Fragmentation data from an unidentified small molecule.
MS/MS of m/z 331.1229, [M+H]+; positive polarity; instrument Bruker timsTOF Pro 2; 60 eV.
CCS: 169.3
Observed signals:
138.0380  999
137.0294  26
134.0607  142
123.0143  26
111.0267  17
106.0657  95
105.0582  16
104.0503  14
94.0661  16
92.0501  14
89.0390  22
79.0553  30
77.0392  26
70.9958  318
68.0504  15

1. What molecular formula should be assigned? C16H18N4O2S
2. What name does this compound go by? 3-[({[(2-cyclopropyl-1,3-thiazol-4-yl)methyl]carbamoyl}amino)methyl]benzamide
3. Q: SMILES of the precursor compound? C(N)(=O)c1cccc(CNC(=O)NCc2csc(C3CC3)n2)c1
